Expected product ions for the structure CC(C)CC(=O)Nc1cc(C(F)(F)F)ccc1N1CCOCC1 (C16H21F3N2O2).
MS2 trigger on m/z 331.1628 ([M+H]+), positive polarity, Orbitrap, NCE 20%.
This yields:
57.070 (21.5), 85.065 (44.8), 247.105 (18.7), 313.152 (3.1), 331.162 (100.0)
